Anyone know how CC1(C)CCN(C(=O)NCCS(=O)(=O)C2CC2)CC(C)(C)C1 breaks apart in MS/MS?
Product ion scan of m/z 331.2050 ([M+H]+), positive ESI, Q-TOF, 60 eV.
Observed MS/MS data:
mz,intensity
69.0346,19
83.0499,100
83.0863,24
84.0820,9
96.0826,12
97.0659,51
98.0971,22
100.0761,24
109.0648,10
112.0770,10
112.1122,23
126.0923,35
126.1281,25
140.1083,20
140.1447,19
Ion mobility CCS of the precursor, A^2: 178.3
